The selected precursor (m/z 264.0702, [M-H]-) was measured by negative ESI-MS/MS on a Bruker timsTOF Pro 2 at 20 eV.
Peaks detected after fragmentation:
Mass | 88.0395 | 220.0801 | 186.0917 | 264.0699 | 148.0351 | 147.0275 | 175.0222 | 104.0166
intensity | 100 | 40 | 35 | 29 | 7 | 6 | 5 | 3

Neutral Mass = 265.0773
Precursor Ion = C13H14NO3S-
Fragments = 220.0801 C12H14NOS-; 186.0917 C12H12NO-; 88.0395 C3H6NO2-
Neutral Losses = CO2 (carbon dioxide) to 220.0801
Formula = C13H15NO3S
Rdbe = 7
Groups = carboxylic acid; amide; thioether; benzene ring
Smiles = CN(CC(=O)O)C(=O)C1SCCc2ccccc21
